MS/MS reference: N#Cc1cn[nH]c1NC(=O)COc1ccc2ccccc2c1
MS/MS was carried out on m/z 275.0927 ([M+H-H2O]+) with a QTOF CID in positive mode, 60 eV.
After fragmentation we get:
119.0357 Th, 17; 126.0468 Th, 11; 127.0546 Th, 100; 128.0623 Th, 58; 139.0550 Th, 64; 140.0623 Th, 46; 154.0651 Th, 11
CCS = 159.4
